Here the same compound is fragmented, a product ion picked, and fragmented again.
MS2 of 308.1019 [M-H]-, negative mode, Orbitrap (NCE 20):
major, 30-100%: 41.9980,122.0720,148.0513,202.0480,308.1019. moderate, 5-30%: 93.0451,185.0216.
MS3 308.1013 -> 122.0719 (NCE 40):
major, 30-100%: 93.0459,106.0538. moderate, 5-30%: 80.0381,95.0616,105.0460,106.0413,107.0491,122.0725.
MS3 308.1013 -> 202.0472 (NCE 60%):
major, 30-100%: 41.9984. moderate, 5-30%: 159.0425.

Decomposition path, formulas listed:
C15H13F3N3O- -(C9H5F3O)-> C6H8N3-
1. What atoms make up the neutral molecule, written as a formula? C15H14F3N3O
2. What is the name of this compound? 1-{1H,4H,5H,6H,7H-IMIDAZO[4,5-C]PYRIDIN-5-YL}-2-[3-(TRIFLUOROMETHYL)PHENYL]ETHAN-1-ONE
3. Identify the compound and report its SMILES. FC(F)(F)c1cccc(CC(=O)N2CCc3nc[nH]c3C2)c1
